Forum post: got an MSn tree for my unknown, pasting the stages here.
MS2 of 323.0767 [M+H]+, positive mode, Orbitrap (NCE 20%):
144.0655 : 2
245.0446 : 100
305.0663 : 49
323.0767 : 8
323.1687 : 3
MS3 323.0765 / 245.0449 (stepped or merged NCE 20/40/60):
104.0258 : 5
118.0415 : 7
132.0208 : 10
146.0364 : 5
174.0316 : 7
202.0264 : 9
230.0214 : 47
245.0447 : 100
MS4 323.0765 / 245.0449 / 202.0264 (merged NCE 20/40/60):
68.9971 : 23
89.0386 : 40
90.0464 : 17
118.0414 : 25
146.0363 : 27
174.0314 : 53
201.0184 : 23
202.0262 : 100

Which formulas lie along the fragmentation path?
C15H15O8+, minus C2H6O3 gives C13H9O5+, minus C2H3O gives C11H6O4+
Neutral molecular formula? C15H14O8
Class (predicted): Organoheterocyclic compounds > Benzopyrans > 1-benzopyrans
Molecular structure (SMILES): c1(O)cc2oc3c(c(=O)c2c(C(=O)OC)c1O)COC(C)(O)C3
